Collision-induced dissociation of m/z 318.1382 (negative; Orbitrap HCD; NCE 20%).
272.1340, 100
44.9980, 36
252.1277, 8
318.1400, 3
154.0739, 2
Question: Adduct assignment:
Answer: [M+HCOO]-
Question: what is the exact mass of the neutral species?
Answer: 273.1401
Question: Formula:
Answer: C11H17F2N5O
Question: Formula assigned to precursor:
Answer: C12H18F2N5O3-
Question: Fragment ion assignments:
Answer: 272.1340 C11H16F2N5O-
Question: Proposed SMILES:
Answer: Cn1nncc1CNC(=O)NC1CCC(F)(F)CC1
